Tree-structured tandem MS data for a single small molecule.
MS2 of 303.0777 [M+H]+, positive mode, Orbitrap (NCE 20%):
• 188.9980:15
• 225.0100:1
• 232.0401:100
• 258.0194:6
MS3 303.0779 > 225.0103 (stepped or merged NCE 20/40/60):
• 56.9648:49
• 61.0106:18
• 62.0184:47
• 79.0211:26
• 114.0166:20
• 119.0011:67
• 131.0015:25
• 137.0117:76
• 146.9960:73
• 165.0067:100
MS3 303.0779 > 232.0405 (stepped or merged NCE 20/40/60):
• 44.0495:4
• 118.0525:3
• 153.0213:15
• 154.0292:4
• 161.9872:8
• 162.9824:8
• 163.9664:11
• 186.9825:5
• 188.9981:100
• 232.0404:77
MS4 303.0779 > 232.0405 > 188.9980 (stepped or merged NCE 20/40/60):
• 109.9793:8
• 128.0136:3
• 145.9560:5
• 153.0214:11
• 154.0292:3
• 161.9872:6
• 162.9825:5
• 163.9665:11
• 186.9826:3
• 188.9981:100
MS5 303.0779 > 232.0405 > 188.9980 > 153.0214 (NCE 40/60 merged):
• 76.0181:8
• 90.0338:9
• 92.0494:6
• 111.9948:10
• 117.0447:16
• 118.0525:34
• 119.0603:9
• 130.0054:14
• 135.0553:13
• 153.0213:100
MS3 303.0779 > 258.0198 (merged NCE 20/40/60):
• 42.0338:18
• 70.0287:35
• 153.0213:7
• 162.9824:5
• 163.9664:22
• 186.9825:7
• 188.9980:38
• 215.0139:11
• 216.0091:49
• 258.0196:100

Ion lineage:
C12H17Cl2N4O+ -(C3H5NO)-> C9H12Cl2N3+ -(C2H5N)-> C7H7Cl2N2+ -(ClH)-> C7H6ClN2+
C12H17Cl2N4O+ -(C2H7N)-> C10H10Cl2N3O+
Molecular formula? C12H16Cl2N4O
In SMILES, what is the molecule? C1CN(c2ncc(Cl)cc2Cl)CCN1C(=O)NCC
